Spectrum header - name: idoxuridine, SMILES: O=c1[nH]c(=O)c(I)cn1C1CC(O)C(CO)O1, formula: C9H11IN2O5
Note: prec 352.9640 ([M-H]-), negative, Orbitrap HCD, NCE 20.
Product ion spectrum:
352.962	82
309.957	4
262.931	5
236.916	10
219.926	7
182.045	4
126.905	100
41.998	47
